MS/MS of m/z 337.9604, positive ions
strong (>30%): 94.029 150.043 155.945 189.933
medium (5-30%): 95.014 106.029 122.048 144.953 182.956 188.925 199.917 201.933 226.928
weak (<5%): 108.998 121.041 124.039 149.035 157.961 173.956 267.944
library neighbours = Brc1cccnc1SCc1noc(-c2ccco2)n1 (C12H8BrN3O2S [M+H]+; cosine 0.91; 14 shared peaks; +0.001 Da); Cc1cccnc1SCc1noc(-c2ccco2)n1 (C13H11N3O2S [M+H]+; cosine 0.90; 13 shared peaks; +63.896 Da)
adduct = [M+H]+
neutral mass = 336.9521
formula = C12H8BrN3O2S
rdbe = 10
smiles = Brc1ccc(SCc2noc(-c3ccco3)n2)nc1
name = 5-bromo-2-({[5-(furan-2-yl)-1,2,4-oxadiazol-3-yl]methyl}sulfanyl)pyridine
instrument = Bruker timsTOF Pro 2
collision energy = 40 eV
ccs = 161.0
